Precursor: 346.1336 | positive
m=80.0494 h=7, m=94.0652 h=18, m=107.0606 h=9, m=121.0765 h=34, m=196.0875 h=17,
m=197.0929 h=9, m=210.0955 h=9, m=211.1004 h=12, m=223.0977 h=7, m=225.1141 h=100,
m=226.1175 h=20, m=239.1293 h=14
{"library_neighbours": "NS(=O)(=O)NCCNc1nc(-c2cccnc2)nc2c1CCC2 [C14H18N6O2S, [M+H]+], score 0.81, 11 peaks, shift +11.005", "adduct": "[M+H]+", "candidate_formulas": "C16H19N5O2S (+1.1 ppm), C21H16FN3O (-4.1 ppm), C15H24Cl2F3N (+7.3 ppm), C10H19ClF3N7O (-8.2 ppm), C19H21FNO2P (-8.9 ppm); 64 CHNOPSFCl formulas within 10 ppm", "formula": "C16H19N5O2S", "precursor_ion": "C16H20N5O2S+", "fragments": "239.1293 C14H15N4+; 225.1141 C13H13N4+; 223.0977 C13H11N4+; 211.1004 C9H15N4S+; 196.0875 C12H10N3+; 121.0765 C7H9N2+; 80.0494 C5H6N+", "smiles": "CS(=O)(=O)NC1CN(c2nc(-c3cccnc3)nc3c2CCC3)C1", "instrument": "Bruker timsTOF Pro 2", "collision_energy": "60 eV", "ccs": "184.1"}
